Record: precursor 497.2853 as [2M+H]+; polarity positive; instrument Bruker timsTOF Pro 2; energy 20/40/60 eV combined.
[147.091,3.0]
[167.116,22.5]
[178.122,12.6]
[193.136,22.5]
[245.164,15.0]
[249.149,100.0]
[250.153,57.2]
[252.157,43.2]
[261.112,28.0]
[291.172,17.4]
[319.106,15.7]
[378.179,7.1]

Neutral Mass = 248.1386
Formula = C11H16N6O
Precursor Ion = C22H33N12O2+
Smiles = CCOCC1CCN(c2ccc3nnnn3n2)C1
